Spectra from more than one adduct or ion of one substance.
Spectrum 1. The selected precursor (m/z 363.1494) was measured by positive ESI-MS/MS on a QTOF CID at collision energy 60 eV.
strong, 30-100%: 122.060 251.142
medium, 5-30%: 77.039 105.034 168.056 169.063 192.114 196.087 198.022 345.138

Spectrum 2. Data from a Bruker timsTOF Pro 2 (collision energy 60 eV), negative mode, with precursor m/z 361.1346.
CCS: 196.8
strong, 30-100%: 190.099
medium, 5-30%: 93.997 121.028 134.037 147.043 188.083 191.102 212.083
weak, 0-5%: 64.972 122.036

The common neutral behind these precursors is 362.1421 from 363.1494 as [M+H]+; 362.1419 from 361.1346 as [M-H]-.
- Provide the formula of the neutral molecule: C17H22N4O3S
- Fragmentation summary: from the [M+H]+ precursor, 198.022 C8H8NO3S+; 196.087 C12H10N3+; 192.114 C10H14N3O+; 122.060 C7H8NO+; 105.034 C7H5O+
- Structural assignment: [nH]1nc(NC(=O)c2cccc(S(=O)(=O)NC)c2)cc1C1CCCCC1
